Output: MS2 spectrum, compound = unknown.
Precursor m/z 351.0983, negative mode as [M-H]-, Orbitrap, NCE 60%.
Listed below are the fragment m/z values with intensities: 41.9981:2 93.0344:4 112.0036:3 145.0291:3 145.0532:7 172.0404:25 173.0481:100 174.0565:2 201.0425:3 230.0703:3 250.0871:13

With [M-H]- as the ion type, we get M = 351.0983 + 1.0073 = 352.1056.
My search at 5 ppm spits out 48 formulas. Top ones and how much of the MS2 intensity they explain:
C19H16N2O5 -1.0 ppm, 100%
C14H17ClN6O3 +1.4 ppm, 100%
C13H17N6O4P +2.0 ppm, 100%
C12H16N8O3S -2.9 ppm, 100%
C12H13FN8O4 +3.4 ppm, 100%
Result: C19H16N2O5 (-1.0 ppm, RDBE 13). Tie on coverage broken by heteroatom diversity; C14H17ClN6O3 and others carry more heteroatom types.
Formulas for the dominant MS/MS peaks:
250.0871 C16H12NO2-, loss of C3H3NO3
173.0481 C10H7NO2-, loss of C9H8NO3
172.0404 C10H6NO2-, loss of C9H9NO3
145.0532 C9H7NO-, loss of C10H8NO4
93.0344 C6H5O-, loss of C13H10N2O4
Bond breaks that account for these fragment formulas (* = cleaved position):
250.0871 *c1nc(C)c2cc(Oc3ccccc3)ccc2c1O
173.0481 *Oc1ccc2c(O)c(*)nc(C)c2c1
172.0404 *Oc1ccc2c(O)c(*)nc(C)c2c1
93.0344 *Oc1ccccc1
The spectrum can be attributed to Roxadustat, C19H16N2O5, Cc1nc(C(=O)NCC(=O)O)c(O)c2ccc(Oc3ccccc3)cc12.
